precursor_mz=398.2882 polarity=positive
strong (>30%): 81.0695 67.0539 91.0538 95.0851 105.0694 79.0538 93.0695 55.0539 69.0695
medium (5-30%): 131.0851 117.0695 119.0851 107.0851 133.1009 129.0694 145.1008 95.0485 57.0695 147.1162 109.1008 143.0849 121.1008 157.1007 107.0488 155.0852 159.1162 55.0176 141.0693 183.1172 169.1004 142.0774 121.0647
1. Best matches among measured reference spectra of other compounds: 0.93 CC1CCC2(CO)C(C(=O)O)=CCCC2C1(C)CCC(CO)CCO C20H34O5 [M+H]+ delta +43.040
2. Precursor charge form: [M+NH4]+
3. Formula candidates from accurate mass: C23H37FOS (-1.4 ppm), C20H35F3O3 (+1.4 ppm), C12H33N10O2P (+4.8 ppm), C22H36O5 (-5.0 ppm); 15 CHNOPSFCl formulas within 5 ppm
4. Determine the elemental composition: C22H36O5
5. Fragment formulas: 91.0538 C7H7+, 81.0695 C6H9+, 67.0539 C5H7+
6. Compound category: Fatty Acyls / Fatty acids and conjugates
7. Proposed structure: CCCCC(C)CC(O)C=CC1C(O)CC(=O)C1CCCCC=CC(=O)O
8. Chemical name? Limaprost
9. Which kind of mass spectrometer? Orbitrap ID-X
10. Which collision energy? NCE 60%
